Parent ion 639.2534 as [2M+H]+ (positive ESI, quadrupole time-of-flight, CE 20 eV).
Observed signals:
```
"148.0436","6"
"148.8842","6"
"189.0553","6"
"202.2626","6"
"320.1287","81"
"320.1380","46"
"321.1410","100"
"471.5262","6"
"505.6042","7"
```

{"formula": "C17H21NO3S", "smiles": "COCC1CCCN(S(=O)(=O)c2cccc3ccccc23)C1", "name": "3-(methoxymethyl)-1-(naphthalene-1-sulfonyl)piperidine"}
